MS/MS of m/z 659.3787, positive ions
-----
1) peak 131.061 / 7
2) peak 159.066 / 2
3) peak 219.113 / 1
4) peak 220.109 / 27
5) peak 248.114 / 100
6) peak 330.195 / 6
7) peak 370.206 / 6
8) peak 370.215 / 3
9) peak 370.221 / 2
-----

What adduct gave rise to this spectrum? [2M+H]+. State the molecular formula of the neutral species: C17H23N5O2. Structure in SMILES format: C(NC(=O)C(C)OC1CCCCC1)c1ccc(-c2nnn[nH]2)cc1. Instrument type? Bruker timsTOF Pro 2. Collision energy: 40 eV. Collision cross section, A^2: 261.6.
